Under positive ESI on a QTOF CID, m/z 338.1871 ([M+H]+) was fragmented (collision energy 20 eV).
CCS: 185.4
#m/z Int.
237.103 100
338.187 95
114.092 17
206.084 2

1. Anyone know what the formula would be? C20H23N3O2
2. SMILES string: COc1ccc(-n2c(CN3CCOCC3C)nc3ccccc32)cc1
